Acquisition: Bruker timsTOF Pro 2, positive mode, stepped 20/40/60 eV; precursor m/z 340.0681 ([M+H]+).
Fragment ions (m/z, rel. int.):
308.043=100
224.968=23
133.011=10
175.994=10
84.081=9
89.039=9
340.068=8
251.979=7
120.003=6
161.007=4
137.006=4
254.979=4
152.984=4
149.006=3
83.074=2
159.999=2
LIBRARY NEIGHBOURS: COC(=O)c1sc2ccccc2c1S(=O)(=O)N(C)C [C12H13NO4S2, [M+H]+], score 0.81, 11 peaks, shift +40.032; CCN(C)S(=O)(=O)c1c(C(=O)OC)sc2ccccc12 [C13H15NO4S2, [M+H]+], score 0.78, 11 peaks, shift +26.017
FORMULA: C15H17NO4S2
PRECURSOR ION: C15H18NO4S2+
NEUTRAL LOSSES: CH4O (methanol) to 308.043
NAME: methyl 3-(piperidine-1-sulfonyl)-1-benzothiophene-2-carboxylate
SMILES: c1(C(=O)OC)sc2ccccc2c1S(=O)(=O)N1CCCCC1
